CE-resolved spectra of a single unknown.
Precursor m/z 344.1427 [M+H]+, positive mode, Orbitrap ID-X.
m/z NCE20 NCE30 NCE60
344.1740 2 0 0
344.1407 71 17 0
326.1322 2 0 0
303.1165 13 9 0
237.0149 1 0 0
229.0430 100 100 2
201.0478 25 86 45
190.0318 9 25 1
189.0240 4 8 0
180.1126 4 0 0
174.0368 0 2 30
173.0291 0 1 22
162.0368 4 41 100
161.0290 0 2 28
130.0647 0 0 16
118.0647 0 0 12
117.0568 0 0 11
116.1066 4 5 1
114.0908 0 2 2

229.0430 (C12H9N2OS+) is most intense at low collision energy but is overtaken by 162.0368 (C9H8NS+) at high collision energy.
{"formula": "C18H21N3O2S", "smiles": "CC1CN(C(=O)Cn2cc(SCC#N)c3ccccc32)CC(C)O1"}
